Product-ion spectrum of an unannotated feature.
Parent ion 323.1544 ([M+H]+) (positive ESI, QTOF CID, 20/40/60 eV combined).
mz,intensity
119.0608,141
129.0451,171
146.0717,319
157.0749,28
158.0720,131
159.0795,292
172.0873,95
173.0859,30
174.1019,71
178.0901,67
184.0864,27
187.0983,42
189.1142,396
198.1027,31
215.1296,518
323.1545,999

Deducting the [M+H]+ adduct from the precursor gives 323.1544 - 1.0073 = 322.1471 Da.
Accurate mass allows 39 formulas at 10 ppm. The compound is C15H22N4O2S (+2.4 ppm, 7 rings plus double bonds).
Proposed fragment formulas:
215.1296 C12H15N4+, loss of C3H8O2S
189.1142 C10H13N4+, loss of C5H10O2S
158.0720 C9H8N3+, loss of C6H15NO2S
146.0717 C8H8N3+, loss of C7H15NO2S
129.0451 C8H5N2+, loss of C7H18N2O2S
Structural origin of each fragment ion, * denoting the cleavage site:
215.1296 *C(C)N(C)Cc1nc(N)c2ccccc2n1
189.1142 *N(C)Cc1nc(N)c2ccccc2n1
158.0720 *Cc1nc(N)c2ccccc2n1
146.0717 *c1nc(N)c2ccccc2n1
Pretty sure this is CCS(=O)(=O)CC(C)N(C)Cc1nc(N)c2ccccc2n1 - formula checks out as C15H22N4O2S.
